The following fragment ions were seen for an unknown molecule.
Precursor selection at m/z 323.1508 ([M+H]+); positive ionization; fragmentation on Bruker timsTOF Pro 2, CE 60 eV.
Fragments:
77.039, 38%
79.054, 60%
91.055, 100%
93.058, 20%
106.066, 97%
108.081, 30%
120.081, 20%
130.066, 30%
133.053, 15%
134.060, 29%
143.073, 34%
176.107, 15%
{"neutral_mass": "322.1430", "precursor_ion": "C18H19N4O2+", "fragments": "143.073 C10H9N+; 106.066 C7H8N+; 91.055 C7H7+; 79.054 C6H7+; 77.039 C6H5+", "diagnostic_ions": "91.055 = benzyl/tropylium, 77.039 = phenyl", "formula": "C18H18N4O2", "rdbe": "12", "groups": "amide; aniline nitrogen; nitrile; benzene ring; pyridine", "smiles": "N(C(=O)C1CCCO1)c1cccc(CNc2ccc(C#N)cn2)c1"}
